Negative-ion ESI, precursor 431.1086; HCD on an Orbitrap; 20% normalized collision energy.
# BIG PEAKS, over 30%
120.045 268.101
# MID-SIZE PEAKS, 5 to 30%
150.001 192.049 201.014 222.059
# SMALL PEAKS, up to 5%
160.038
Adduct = [M-H]-
Formula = C21H24N2O4S2
Smiles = CCOC(=O)c1c(NC(=S)NC(=O)c2ccccc2)sc2c1CC(C(C)C)OC2
